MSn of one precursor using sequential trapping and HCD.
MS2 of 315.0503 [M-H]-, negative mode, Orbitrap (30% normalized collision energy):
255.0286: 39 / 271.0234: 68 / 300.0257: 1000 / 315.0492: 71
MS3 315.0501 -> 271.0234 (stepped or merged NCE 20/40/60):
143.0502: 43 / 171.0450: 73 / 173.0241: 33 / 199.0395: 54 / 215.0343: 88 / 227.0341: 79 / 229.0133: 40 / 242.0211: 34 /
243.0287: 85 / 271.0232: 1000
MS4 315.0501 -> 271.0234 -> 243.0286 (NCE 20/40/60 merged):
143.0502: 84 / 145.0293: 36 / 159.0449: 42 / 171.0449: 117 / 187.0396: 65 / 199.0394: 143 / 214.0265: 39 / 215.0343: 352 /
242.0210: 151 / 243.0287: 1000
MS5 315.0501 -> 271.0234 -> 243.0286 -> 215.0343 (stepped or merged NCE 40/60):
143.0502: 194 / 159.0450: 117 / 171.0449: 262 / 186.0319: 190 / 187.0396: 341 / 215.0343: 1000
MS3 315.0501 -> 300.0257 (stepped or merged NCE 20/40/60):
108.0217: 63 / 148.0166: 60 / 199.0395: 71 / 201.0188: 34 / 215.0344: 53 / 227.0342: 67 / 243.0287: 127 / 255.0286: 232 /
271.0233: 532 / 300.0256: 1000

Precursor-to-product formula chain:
C16H11O7- -(C2H4O)-> C14H7O6- -(CO)-> C13H7O5- -(CO)-> C12H7O4-
C16H11O7- -(CH3)-> C15H8O7-
{"formula": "C16H12O7", "class": "O-methylated flavonoids", "np_class": "Shikimates and Phenylpropanoids > Flavonoids", "smiles": "COc1c(-c2ccc(O)c(O)c2)oc2cc(O)cc(O)c2c1=O", "name": "3-O-Methylquercetin"}
